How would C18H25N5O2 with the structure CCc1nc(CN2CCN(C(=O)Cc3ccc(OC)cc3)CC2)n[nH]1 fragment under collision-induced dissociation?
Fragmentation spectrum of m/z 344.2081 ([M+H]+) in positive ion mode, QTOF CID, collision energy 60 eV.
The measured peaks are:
[70.0654]=3 (C4H8N+)
[77.0392]=9 (C6H5+)
[78.0462]=6 (C6H6+)
[84.0684]=5 (C4H8N2+)
[91.0549]=7 (C7H7+)
[99.0923]=27 (C5H11N2+)
[110.0719]=4 (C5H8N3+)
[121.0655]=100 (C8H9O+)
Ion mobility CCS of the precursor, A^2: 185.7
